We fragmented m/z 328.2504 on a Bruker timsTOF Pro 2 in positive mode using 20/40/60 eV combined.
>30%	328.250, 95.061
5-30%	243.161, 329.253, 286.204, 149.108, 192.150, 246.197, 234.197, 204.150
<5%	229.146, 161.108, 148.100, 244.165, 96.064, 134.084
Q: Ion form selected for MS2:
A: [M+H]+
Q: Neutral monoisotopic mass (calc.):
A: 327.2423
Q: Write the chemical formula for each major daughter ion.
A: 286.204 C16H24N5+, 243.161 C14H19N4+, 192.150 C11H18N3+, 149.108 C9H13N2+, 95.061 C5H7N2+
Q: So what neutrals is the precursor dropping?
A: C3H6 (propene) to 286.204
Q: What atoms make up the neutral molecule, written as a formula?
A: C19H29N5
Q: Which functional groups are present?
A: tertiary amine, aniline nitrogen, benzene ring, piperazine, pyrazole
Q: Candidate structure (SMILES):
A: Cc1cc(NCc2cnn(C)c2)cc(N2CCN(C(C)C)CC2)c1
